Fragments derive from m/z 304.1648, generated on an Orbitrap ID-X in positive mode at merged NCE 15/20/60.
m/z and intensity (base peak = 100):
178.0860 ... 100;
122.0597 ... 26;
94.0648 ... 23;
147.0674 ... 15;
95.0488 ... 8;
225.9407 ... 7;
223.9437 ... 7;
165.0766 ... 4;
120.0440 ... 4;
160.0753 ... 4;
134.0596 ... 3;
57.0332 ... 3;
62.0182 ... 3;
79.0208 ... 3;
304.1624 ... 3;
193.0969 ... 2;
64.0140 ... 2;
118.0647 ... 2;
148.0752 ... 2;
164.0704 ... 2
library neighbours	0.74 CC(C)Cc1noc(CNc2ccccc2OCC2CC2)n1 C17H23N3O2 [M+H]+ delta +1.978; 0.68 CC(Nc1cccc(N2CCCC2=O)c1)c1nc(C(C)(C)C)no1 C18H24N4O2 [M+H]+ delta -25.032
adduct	[M+H]+
formula	C16H21N3O3
smiles	c1cccc2c1OC(CO)CN2Cc1nc(CC(C)C)no1
